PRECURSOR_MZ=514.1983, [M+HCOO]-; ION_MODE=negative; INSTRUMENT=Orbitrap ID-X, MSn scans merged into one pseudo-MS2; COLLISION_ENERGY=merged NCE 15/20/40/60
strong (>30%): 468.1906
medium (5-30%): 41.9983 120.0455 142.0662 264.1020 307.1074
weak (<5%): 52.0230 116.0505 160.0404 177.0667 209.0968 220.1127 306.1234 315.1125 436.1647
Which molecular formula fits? C28H27N3O4
Assign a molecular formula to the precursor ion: C29H28N3O6-
Note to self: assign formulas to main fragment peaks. 468.1906 C28H26N3O4-; 307.1074 C18H15N2O3-; 264.1020 C17H14NO2-
Which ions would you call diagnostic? 41.9983 = cyanate
Detected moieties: ester, amide, methoxy, benzene ring, indole
Structure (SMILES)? O=C(NC(Cc1c[nH]c2ccccc12)C(=O)NC(Cc1ccccc1)C(=O)OC)c1ccccc1
